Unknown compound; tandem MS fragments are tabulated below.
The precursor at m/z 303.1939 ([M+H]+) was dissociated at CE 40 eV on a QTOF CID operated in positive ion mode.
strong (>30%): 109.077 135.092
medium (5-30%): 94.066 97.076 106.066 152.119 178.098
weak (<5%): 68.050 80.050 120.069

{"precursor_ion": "C15H23N6O+", "formula": "C15H22N6O", "rdbe": "8", "smiles": "c1(C)n[nH]c(C)c1CNC(=O)NCc1cccc(N(C)C)n1", "name": "3-[(3,5-dimethyl-1H-pyrazol-4-yl)methyl]-1-{[6-(dimethylamino)pyridin-2-yl]methyl}urea"}
